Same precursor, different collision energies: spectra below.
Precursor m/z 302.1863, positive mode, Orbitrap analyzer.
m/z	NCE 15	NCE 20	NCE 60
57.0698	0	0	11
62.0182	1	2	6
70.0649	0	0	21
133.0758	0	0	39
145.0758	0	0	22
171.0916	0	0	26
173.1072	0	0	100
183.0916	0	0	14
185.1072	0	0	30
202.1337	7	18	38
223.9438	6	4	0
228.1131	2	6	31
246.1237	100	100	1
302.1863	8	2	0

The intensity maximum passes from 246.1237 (C13H16N3O2+) at low energy to 173.1072 (C11H13N2+) at high energy.
The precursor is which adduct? [M+H]+
What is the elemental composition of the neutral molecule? C17H23N3O2
Annotated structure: Cn1c(C2CCN(C(=O)OC(C)(C)C)C2)nc2ccccc21
Which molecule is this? tert-butyl 3-(1-methyl-1H-1,3-benzodiazol-2-yl)pyrrolidine-1-carboxylate
